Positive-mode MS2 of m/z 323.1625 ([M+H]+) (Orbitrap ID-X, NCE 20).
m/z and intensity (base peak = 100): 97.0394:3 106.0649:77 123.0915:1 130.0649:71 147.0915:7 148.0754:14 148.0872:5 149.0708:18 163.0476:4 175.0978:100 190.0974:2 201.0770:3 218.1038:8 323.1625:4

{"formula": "C17H18N6O", "groups": "urea, benzene ring, pyridine", "smiles": "O=C(NCCc1ccncc1)NCc1cn(-c2ccccc2)nn1"}
